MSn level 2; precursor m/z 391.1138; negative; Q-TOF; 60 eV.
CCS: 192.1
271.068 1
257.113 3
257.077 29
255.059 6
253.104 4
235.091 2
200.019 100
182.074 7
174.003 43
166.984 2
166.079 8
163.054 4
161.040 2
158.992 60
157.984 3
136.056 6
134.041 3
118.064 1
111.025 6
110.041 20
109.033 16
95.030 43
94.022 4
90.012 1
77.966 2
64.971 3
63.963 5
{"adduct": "[M-H]-", "candidate_formulas": "C19H21FN2O4S (+1.2 ppm), C12H29N2O6PS2 (+1.6 ppm), C10H22ClFN6O7 (-3.0 ppm); 161 CHNOPSFCl formulas within 10 ppm", "formula": "C19H21FN2O4S", "rdbe": "10", "smiles": "O=C(O)c1ccc(CN2CCC(NS(=O)(=O)c3ccc(F)cc3)CC2)cc1"}
